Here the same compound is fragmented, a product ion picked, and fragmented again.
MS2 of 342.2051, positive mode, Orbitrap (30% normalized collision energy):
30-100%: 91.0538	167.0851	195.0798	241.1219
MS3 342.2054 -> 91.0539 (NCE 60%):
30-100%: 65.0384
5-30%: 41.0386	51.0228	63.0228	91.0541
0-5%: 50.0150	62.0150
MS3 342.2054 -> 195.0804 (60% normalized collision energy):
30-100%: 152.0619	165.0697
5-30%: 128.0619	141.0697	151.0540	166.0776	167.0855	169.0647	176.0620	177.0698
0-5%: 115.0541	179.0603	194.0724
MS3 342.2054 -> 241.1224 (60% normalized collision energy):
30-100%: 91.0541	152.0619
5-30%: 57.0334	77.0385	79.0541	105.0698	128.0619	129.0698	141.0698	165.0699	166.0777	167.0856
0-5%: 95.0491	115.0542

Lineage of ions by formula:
C21H28NO3+ -(C14H21NO3)-> C7H7+
C21H28NO3+ -(C7H17NO2)-> C14H11O+
C21H28NO3+ -(C5H11NO)-> C16H17O2+
{"adduct": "[M+H]+", "formula": "C21H27NO3", "smiles": "CCOc1cccc(CNCC2CCCO2)c1OCc1ccccc1", "name": "1-[2-(benzyloxy)-3-ethoxyphenyl]-N-(tetrahydrofuran-2-ylmethyl)methanamine"}
